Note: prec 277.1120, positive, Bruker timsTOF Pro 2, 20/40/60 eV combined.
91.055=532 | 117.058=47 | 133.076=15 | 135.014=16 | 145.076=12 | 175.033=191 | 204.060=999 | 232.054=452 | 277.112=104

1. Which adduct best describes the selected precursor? [M+H]+
2. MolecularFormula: C13H16N4OS
3. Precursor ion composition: C13H17N4OS+
4. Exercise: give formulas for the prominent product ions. 232.054 C11H10N3OS+; 204.060 C10H10N3S+; 91.055 C7H7+
5. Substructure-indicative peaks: 91.055 = benzyl/tropylium
6. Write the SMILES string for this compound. CCNC(=O)CNc1nnc(Cc2ccccc2)s1
